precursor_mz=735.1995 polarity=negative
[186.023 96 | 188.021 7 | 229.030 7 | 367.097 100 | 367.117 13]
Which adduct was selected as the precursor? [2M-H]-
Exact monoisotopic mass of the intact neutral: 368.1042
Formula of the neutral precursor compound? C16H20N2O6S
Compute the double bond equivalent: 8
Structure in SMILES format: CCC(NS(=O)(=O)c1ccc(C(=O)O)cc1OC)c1c(C)noc1C
Any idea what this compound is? 4-{[1-(3,5-dimethyl-1,2-oxazol-4-yl)propyl]sulfamoyl}-3-methoxybenzoic acid
Instrument: Bruker timsTOF Pro 2
Collision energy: 40 eV
CCS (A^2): 267.2
